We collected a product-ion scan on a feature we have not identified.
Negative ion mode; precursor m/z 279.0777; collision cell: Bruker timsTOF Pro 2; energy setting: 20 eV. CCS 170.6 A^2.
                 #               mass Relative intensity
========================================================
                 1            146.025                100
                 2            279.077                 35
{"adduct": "[M-H]-", "precursor_ion": "C16H11N2O3-", "formula": "C16H12N2O3", "name": "2-[5-(3-methylphenyl)-1,3,4-oxadiazol-2-yl]benzoic acid", "smiles": "Cc1cccc(-c2nnc(-c3ccccc3C(=O)O)o2)c1"}
